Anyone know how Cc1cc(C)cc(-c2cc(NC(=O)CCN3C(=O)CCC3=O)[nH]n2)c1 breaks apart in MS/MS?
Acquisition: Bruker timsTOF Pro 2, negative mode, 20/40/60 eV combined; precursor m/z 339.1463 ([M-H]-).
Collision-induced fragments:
98.025 (80) [C4H4NO2-] / 186.103 (26) [C11H12N3-] / 212.083 (11) [C12H10N3O-] / 240.114 (100) [C14H14N3O-] / 339.145 (7) [C18H19N4O3-]
CCS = 198.9
